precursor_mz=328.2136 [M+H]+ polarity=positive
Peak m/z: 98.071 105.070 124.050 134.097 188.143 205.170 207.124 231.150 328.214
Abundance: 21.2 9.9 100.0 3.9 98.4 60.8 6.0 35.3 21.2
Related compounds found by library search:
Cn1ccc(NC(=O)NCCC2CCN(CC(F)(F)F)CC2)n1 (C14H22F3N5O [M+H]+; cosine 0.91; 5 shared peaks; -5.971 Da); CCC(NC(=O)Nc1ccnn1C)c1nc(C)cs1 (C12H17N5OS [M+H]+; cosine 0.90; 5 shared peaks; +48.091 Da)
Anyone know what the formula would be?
C18H25N5O
Please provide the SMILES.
Cn1ccc(NC(=O)NC2CCN(CCc3ccccc3)CC2)n1
MS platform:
Orbitrap ID-X
Collision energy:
30% (normalized)
